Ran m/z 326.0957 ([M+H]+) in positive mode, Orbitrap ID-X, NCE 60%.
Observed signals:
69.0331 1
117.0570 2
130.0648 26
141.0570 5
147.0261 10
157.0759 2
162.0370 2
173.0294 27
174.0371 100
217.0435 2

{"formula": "C17H15N3O2S", "smiles": "O=C(NCc1cccnc1-c1cccs1)c1cc(C2CC2)on1"}
